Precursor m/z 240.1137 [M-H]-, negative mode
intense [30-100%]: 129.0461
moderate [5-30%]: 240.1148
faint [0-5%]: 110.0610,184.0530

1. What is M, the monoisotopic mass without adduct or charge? 241.1215
2. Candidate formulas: C14H15N3O (-2.2 ppm), C11H16FN3O2 (-7.0 ppm), C7H20N3O4P (+7.6 ppm), C6H16FN5O4 (+9.7 ppm), C13H20ClNO (-9.8 ppm); 11 CHNOPSFCl formulas within 10 ppm
3. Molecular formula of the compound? C14H15N3O
4. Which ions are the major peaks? 184.0530 C10H6N3O-; 129.0461 C8H5N2-; 110.0610 C6H8NO-
5. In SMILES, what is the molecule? CC1(C)CC1NC(=O)c1ccnc2ccncc12
6. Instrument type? Bruker timsTOF Pro 2
7. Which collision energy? stepped 20/40/60 eV
8. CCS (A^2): 169.0
